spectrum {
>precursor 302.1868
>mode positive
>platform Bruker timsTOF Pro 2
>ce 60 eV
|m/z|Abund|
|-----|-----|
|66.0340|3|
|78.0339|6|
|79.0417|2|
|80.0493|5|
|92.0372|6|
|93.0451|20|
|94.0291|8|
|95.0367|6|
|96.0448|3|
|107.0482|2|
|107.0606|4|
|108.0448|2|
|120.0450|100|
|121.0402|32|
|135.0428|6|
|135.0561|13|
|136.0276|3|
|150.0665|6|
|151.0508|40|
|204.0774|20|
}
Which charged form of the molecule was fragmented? [M+H]+. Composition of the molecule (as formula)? C17H23N3O2. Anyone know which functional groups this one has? methoxy; pyridine. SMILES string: CCC(CC1CCCC1)c1nc(-c2ccncc2OC)no1.
